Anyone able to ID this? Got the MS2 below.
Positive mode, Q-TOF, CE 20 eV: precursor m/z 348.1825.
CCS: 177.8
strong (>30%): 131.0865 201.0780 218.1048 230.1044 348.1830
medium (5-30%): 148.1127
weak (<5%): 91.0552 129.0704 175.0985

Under [M+H]+, neutral M equals 348.1825 - 1.0073 = 347.1752 Da.
formula_candidates=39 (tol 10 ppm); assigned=C20H21N5O; error=+1.8 ppm; rdbe=13
Can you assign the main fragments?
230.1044 C11H12N5O+, loss of C9H10
218.1048 C10H12N5O+, loss of C10H10
201.0780 C10H9N4O+, loss of C10H13N
175.0985 C9H11N4+, loss of C11H11NO
148.1127 C10H14N+, loss of C10H8N4O
131.0865 C10H11+, loss of C10H11N5O
91.0552 C7H7+, loss of C13H15N5O; benzyl/tropylium
Give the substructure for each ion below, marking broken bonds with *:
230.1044 *CNC(=O)Nc1ccn(Cc2ccncc2)n1
218.1048 *NC(=O)Nc1ccn(Cc2ccncc2)n1
201.0780 *C(=O)Nc1ccn(Cc2ccncc2)n1
175.0985 *Nc1ccn(Cc2ccncc2)n1
Hence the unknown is c1cccc(C2CC2CNC(=O)Nc2ccn(Cc3ccncc3)n2)c1, corresponding to C20H21N5O.
